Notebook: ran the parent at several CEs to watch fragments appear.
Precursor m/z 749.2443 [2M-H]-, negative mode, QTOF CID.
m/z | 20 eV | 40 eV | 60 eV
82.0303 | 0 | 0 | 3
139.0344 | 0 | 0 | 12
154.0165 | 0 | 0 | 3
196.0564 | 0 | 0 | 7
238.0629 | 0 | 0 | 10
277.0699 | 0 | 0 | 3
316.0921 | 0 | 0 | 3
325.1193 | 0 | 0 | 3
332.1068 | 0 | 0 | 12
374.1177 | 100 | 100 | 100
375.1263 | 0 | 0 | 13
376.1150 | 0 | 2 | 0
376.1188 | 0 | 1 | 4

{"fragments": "374.1177 C18H20N3O4S-, 139.0344 C6H7N2S-", "formula": "C18H21N3O4S", "smiles": "COc1ccc(CN(C(=O)c2csc(NC(C)=O)n2)C2CC2)c(OC)c1"}
